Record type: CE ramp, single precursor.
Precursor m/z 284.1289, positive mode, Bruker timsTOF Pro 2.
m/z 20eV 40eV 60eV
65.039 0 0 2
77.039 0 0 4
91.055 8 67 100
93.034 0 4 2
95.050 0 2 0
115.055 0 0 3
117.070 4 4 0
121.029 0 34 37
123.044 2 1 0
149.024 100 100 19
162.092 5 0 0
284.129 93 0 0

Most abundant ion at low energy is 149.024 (C8H5O3+); at high energy it is 91.055 (C7H7+).
{"adduct": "[M+H]+", "fragments": "149.024 C8H5O3+; 121.029 C7H5O2+; 91.055 C7H7+", "formula": "C17H17NO3", "name": "N-(3-phenylpropyl)-1,3-dioxaindane-5-carboxamide", "smiles": "O=C(NCCCc1ccccc1)c1ccc2c(c1)OCO2"}
